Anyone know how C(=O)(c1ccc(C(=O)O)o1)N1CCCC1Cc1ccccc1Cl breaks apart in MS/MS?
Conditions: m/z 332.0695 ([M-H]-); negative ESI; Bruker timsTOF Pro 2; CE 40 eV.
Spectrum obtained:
major: 110.0246 [C5H4NO2-]
moderate: 123.0320 [C6H5NO2-]; 178.0064 [C9H5ClNO-]
minor: 67.0194 [C4H3O-]; 109.0163 [C5H3NO2-]; 218.0370 [C12H9ClNO-]
